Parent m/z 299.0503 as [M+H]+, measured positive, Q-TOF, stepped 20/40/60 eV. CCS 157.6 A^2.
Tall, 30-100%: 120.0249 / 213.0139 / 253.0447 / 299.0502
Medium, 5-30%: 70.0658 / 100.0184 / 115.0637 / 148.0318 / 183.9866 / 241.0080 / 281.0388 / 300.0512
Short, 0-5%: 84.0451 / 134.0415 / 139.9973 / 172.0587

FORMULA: C12H11FN2O4S
PRECURSOR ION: C12H12FN2O4S+
FRAGMENTS: 281.0388 C12H10FN2O3S+; 253.0447 C11H10FN2O2S+; 241.0080 C9H6FN2O3S+; 213.0139 C8H6FN2O2S+; 183.9866 C7H3FNO2S+; 120.0249 C7H3FN+; 115.0637 C5H9NO2+; 100.0184 C7H2N+
SMILES: C=CCN(CC(=O)O)S(=O)(=O)c1cccc(F)c1C#N
NAME: 2-[N-(prop-2-en-1-yl)-2-cyano-3-fluorobenzenesulfonamido]acetic acid
